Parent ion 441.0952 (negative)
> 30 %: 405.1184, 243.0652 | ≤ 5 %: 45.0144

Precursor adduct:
[M+Cl]-
Proposed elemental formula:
C20H22O9
Deduce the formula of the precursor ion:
C20H22ClO9-
Major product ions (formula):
405.1184 C20H21O9-, 243.0652 C14H11O4-
Class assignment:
Stilbene glycosides
Suggested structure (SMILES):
OCC1OC(Oc2c(O)cc(O)cc2C=Cc2ccc(O)cc2)C(O)C(O)C1O
Instrument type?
Orbitrap ID-X
Which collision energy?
20% (normalized)
